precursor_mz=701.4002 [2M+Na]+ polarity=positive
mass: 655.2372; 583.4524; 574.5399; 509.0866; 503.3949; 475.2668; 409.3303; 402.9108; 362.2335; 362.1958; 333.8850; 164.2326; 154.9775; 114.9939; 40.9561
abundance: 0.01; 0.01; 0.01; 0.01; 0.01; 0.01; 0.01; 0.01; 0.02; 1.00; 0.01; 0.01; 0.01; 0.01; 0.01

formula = C19H25N5O
fragments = 362.1958 C19H25N5NaO+
rdbe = 10
instrument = Bruker timsTOF Pro 2
collision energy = 60 eV
ccs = 258.1
